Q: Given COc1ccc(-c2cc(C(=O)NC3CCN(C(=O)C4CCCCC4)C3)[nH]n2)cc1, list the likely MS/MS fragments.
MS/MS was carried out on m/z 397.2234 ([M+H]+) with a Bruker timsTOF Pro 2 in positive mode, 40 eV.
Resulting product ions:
[70.066,25] "C4H8N+"
[83.086,36] "C6H11+"
[87.092,9] "C4H11N2+"
[201.067,97] "C11H9N2O2+"
[241.109,23] "C13H13N4O+"
[242.098,14]
[258.124,4] "C14H16N3O2+"
[269.140,3] "C15H17N4O+"
[270.125,13] "C15H16N3O2+"
[287.151,100] "C15H19N4O2+"
CCS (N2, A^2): 208.3
